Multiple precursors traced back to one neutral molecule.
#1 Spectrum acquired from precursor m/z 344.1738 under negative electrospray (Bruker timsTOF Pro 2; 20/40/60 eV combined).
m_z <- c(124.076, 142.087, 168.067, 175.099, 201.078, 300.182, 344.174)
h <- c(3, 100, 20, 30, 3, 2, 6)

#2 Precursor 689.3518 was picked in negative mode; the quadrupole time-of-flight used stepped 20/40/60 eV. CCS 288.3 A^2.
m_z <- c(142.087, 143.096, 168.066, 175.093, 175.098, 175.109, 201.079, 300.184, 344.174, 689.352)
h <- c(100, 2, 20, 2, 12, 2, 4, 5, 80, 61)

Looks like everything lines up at 345.1811 from 344.1738 as [M-H]-; 345.1795 from 689.3518 as [2M-H]- neutral.
Question: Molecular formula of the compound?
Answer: C17H23N5O3
Question: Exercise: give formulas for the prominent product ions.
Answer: from the [M-H]- precursor, 175.099 C9H11N4-; 168.067 C8H10NO3-; 142.087 C7H12NO2-
Question: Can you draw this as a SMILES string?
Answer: C(=O)(Nc1ccc2nnc(C(C)C)n2c1)NC1CCC(C(=O)O)CC1
